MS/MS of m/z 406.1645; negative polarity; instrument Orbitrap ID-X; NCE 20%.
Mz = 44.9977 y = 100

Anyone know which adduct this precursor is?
[M+HCOO]-
Proposed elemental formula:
C18H24ClN5O
Inferred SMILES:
N(CCc1cnc2c(Cl)cnn2c1)C(=O)N1CC(C2CCCCC2)C1
